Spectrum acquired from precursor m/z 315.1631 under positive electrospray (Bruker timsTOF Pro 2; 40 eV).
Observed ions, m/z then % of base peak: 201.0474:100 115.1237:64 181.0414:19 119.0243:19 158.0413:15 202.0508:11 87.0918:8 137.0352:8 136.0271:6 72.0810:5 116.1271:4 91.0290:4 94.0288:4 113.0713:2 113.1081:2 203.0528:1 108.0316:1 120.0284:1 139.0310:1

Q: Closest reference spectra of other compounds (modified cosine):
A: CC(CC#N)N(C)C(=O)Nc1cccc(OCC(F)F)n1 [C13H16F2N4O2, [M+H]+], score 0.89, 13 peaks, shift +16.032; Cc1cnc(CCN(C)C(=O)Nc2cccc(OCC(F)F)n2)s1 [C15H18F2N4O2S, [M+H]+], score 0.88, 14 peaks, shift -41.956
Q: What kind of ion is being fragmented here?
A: [M+H]+
Q: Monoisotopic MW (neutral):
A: 314.1554
Q: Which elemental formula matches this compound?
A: C14H20F2N4O2
Q: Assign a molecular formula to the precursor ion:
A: C14H21F2N4O2+
Q: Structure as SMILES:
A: CN1CCCN(C(=O)Nc2cccc(OCC(F)F)n2)CC1
